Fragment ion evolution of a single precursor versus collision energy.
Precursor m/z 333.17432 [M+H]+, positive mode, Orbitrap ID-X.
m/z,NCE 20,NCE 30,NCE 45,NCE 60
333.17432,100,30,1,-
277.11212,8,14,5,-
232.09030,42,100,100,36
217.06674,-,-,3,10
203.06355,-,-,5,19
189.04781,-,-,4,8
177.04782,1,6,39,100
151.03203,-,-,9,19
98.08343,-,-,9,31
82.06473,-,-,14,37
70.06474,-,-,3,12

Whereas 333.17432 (C17H25N4OS+) is the most intense fragment under gentle conditions, 177.04782 (C9H9N2S+) prevails under harsh ones.
fragments: 277.11212 C13H17N4OS+; 232.09030 C12H14N3S+; 203.06355 C11H11N2S+; 177.04782 C9H9N2S+; 151.03203 C7H7N2S+; 98.08343 C5H10N2+; 82.06473 C5H8N+; 70.06474 C4H8N+
formula: C17H24N4OS
smiles: CC(C)(C)NC(=O)CN1CCN(c2nsc3ccccc23)CC1
